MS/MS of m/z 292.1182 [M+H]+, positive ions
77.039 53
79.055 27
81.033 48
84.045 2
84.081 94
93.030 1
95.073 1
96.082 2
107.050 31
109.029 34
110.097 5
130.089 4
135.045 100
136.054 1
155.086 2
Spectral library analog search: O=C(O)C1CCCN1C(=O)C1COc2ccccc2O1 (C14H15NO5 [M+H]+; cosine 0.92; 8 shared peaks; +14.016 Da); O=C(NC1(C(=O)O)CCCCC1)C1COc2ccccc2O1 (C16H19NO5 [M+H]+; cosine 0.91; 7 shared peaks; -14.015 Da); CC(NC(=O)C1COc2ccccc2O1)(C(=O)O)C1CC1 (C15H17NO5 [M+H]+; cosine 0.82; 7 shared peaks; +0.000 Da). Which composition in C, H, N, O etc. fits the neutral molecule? C15H17NO5. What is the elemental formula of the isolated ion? C15H18NO5+. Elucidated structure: OC(=O)C1CCCCN1C(=O)C1COc2ccccc2O1. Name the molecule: (2R)-1-(2,3-dihydro-1,4-benzodioxine-2-carbonyl)piperidine-2-carboxylic acid. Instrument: Bruker timsTOF Pro 2. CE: 60 eV. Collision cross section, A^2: 162.3.
